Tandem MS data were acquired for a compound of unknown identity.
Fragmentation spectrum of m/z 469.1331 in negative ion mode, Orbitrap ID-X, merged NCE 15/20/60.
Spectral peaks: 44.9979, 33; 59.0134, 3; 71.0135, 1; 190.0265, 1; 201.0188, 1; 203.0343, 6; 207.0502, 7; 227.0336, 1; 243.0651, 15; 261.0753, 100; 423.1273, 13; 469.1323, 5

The [M+HCOO]- assignment implies a neutral mass of 469.1331 - 44.9982 = 424.1349 Da.
116 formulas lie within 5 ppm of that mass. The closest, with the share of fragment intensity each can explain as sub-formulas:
C13H20F3N8O3P +0.2 ppm, 100%
C17H24N6O3S2 -0.6 ppm, 100%
C21H25FO6S -1.6 ppm, 100%
C20H24O10 -4.8 ppm, 100%
Equal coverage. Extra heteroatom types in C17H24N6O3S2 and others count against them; C20H24O10 stands (-4.8 ppm, RDBE 9).
Product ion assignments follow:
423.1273 C20H23O10-, loss of formic acid from the adduct (CH2O2)
261.0753 C14H13O5-, loss of C7H12O7
243.0651 C14H11O4-, loss of C7H14O8
203.0343 C11H7O4-, loss of C10H18O8
44.9979 CHO2-, loss of C20H24O10
Putative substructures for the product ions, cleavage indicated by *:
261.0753 *Oc1c2c(cc3ccc(=O)oc13)CC(C(C)(C)O)O2
243.0651 *c1c2c(cc3ccc(=O)oc13)CC(C(C)(C)O)O2
203.0343 *Oc1c2c(cc3ccc(=O)oc13)CC(*)O2
Classification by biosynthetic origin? Shikimates and Phenylpropanoids / Coumarins
Solution: Rutarin (C20H24O10), SMILES CC(C)(O)C1Cc2cc3ccc(=O)oc3c(OC3OC(CO)C(O)C(O)C3O)c2O1.
